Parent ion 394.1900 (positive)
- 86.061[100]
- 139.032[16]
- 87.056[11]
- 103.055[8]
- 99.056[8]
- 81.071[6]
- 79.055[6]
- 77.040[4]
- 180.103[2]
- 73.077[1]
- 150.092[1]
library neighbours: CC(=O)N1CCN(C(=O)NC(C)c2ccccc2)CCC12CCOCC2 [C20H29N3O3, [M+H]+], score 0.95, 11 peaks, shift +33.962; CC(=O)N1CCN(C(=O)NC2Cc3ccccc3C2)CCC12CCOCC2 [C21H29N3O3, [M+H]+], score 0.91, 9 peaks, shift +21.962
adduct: [M+H]+
neutral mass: 393.1819
candidate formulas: C20H28ClN3O3 (+2.0 ppm), C16H26F3N5OS (+4.3 ppm), C14H28F4N3O3P (+5.8 ppm), C15H30F3NO5S (+7.7 ppm); 80 CHNOPSFCl formulas within 10 ppm
formula: C20H28ClN3O3
diagnostic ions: 77.040 = phenyl
groups: amide; urea; benzene ring; aryl chloride
smiles: CC(=O)N1CCN(C(=O)NCCc2cccc(Cl)c2)CCC12CCOCC2
instrument: Bruker timsTOF Pro 2
collision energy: 60 eV
ccs: 182.7
